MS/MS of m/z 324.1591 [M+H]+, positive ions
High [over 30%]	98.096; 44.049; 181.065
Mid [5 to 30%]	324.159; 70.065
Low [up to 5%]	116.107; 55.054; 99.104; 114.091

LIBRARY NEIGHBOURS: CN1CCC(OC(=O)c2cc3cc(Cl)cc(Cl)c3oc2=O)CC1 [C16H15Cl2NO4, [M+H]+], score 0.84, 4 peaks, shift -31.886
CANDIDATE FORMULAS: C10H19F2N7O3 (+0.2 ppm), C8H21F4N7S (+0.9 ppm), C20H21NO3 (-1.0 ppm), C13H21N7OS (-3.1 ppm), C13H18FN7O2 (+3.8 ppm); 18 CHNOPSFCl formulas within 5 ppm
FORMULA: C20H21NO3
PRECURSOR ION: C20H22NO3+
SMILES: CN1CCC(OC(=O)C2c3ccccc3Oc3ccccc32)CC1
NAME: Xanthene-9-carboxylic acid, 1-methyl-4-piperidinyl ester
INSTRUMENT: Orbitrap ID-X
COLLISION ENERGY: 45% (normalized)
